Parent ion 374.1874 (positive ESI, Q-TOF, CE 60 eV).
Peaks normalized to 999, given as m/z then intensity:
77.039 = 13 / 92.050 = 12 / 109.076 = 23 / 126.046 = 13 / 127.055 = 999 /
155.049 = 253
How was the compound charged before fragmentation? [M+H]+. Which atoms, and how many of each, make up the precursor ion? C23H24N3O2+. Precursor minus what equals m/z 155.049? C12H17N3O. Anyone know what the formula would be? C23H23N3O2. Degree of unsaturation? 14. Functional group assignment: amide, benzene ring, pyridine, piperidine. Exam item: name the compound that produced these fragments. N-(3-methylpyridin-2-yl)-1-(naphthalene-1-carbonyl)piperidine-3-carboxamide. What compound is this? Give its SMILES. Cc1cccnc1NC(=O)C1CCCN(C(=O)c2cccc3ccccc23)C1.
